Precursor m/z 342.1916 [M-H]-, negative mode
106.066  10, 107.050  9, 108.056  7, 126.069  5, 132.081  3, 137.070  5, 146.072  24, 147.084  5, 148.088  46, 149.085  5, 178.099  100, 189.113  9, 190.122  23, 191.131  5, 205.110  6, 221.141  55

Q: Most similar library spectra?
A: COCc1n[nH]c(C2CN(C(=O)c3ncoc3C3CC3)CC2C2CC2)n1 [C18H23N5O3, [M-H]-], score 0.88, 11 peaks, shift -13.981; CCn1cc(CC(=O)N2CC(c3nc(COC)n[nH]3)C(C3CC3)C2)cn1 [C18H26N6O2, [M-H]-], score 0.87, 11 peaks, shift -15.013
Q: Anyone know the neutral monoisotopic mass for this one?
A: 343.2008
Q: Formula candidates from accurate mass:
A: C15H29ClF3N3 (-3.9 ppm), C18H25N5O2 (-5.7 ppm), C15H26FN5O3 (-9.0 ppm), C16H29F4NS (+9.3 ppm); 29 CHNOPSFCl formulas within 10 ppm
Q: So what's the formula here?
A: C18H25N5O2
Q: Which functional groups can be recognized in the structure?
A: amide; methoxy; pyrrolidine
Q: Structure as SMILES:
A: n1c(COC)n[nH]c1C1CN(C(=O)c2cc[nH]c2CC)CC1C1CC1
Q: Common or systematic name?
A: 5-[(3R,4R)-4-cyclopropyl-1-(2-ethyl-1H-pyrrole-3-carbonyl)pyrrolidin-3-yl]-3-(methoxymethyl)-1H-1,2,4-triazole
Q: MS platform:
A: Bruker timsTOF Pro 2
Q: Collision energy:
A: 60 eV
Q: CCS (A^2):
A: 194.8
